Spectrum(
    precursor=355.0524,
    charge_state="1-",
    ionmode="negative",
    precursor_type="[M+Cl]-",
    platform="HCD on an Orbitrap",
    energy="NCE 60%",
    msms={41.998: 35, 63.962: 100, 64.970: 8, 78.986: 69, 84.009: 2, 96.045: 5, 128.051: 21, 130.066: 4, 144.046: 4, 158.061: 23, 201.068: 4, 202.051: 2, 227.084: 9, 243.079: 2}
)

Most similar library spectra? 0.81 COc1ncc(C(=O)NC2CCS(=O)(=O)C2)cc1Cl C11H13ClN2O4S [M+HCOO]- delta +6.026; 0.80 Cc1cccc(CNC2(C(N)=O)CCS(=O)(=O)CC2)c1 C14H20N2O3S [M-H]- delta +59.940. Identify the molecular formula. C15H16N2O4S. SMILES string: COc1ccc2nccc(C(=O)NC3CCS(=O)(=O)C3)c2c1.
